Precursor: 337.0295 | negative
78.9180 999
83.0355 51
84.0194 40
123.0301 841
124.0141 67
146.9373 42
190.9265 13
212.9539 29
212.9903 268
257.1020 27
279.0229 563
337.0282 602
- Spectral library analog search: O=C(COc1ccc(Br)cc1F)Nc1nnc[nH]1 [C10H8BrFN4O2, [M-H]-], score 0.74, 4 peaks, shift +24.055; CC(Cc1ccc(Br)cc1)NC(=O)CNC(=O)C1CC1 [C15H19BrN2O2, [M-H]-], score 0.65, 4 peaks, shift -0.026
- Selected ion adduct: [M-H]-
- Formula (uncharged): C13H15BrN4O2
- What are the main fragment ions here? 279.0229 C11H12BrN4-; 124.0141 C4H2N3O2-; 123.0301 C4H3N4O-; 83.0355 C2H3N4-; 78.9180 Br-
- functional_groups: amide, benzene ring, aryl bromide
- Can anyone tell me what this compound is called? 2-(2-bromo-4-propan-2-ylphenoxy)-N-(1H-1,2,4-triazol-5-yl)acetamide
- Inferred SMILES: c1c(C(C)C)ccc(OCC(=O)Nc2ncn[nH]2)c1Br
- Instrument: Orbitrap ID-X
- CE: NCE 20%
